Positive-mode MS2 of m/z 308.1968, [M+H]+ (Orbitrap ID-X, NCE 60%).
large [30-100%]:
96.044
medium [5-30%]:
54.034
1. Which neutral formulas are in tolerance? C16H25N3O3 (-0.2 ppm), C9H25N9OS (-2.5 ppm), C13H26FN3O4 (-3.9 ppm), C9H22FN9O2 (+4.8 ppm); 7 CHNOPSFCl formulas within 5 ppm
2. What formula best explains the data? C16H25N3O3
3. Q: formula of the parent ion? C16H26N3O3+
4. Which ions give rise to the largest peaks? 96.044 C5H6NO+; 54.034 C3H4N+
5. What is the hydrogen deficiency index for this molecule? 6
6. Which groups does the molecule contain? amide; tertiary amine; piperidine; pyrrolidine
7. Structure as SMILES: c1(COCC(=O)N2CCC3(CCCN3C)CC2)ncc(C)o1
